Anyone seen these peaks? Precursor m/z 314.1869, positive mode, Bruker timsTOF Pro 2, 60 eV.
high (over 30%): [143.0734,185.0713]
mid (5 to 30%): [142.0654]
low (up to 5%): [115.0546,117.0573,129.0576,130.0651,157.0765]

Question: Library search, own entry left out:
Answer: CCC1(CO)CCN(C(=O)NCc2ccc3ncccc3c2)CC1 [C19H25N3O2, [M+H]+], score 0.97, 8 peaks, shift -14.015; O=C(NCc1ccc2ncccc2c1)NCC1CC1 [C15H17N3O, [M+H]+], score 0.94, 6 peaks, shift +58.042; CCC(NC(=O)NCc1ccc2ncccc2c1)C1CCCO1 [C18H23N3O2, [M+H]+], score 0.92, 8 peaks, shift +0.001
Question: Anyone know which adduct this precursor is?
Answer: [M+H]+
Question: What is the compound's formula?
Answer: C18H23N3O2
Question: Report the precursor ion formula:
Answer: C18H24N3O2+
Question: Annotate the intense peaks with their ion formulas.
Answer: 185.0713 C11H9N2O+; 143.0734 C10H9N+; 142.0654 C10H8N+
Question: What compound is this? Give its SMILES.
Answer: CCCC1CN(C(=O)NCc2ccc3ncccc3c2)CCO1
